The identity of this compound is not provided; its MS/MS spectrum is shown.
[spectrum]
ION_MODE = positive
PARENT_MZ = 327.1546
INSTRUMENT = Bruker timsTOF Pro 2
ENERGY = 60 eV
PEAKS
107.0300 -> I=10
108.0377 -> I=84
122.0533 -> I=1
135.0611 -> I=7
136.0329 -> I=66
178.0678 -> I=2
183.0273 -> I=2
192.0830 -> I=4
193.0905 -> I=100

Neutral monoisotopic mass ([M+H]+): 327.1546 - 1.0073 = 326.1473 Da
Accurate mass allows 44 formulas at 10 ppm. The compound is C16H23FN2O2S (+2.7 ppm, 6 rings plus double bonds).
Taking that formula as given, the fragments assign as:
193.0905 C11H12FNO+, loss of C5H12NOS
192.0830 C11H11FNO+, loss of C5H13NOS
136.0329 C8H5FO+, loss of C8H19N2OS
108.0377 C7H5F+, loss of C9H19N2O2S
107.0300 C7H4F+, loss of C9H20N2O2S
Solution: 4-fluoro-N-methyl-3-[(methylsulfanyl)methyl]-N-[2-(morpholin-4-yl)ethyl]benzamide (C16H23FN2O2S), SMILES CSCc1cc(C(=O)N(C)CCN2CCOCC2)ccc1F.
